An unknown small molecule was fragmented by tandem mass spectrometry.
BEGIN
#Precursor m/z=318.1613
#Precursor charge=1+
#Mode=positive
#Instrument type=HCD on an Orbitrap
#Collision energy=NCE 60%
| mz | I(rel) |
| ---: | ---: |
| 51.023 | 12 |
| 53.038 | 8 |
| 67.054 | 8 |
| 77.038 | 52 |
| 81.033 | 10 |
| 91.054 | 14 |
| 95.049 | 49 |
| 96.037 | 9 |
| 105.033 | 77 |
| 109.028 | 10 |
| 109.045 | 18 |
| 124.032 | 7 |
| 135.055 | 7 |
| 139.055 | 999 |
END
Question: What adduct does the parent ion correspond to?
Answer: [M+H]+
Question: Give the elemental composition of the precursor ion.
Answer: C17H21FN3O2+
Question: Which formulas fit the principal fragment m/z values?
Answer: 139.055 C8H8FO+; 105.033 C7H5O+; 95.049 C6H7O+; 77.038 C6H5+
Question: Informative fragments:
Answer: 77.038 = phenyl
Question: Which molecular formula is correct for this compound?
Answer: C17H20FN3O2
Question: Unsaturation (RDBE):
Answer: 9
Question: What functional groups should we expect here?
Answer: lactam, methoxy, benzene ring, pyrazole, aryl fluoride
Question: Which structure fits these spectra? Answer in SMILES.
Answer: COc1ccc(Cn2cc3c(n2)CC(C)(C)CNC3=O)cc1F
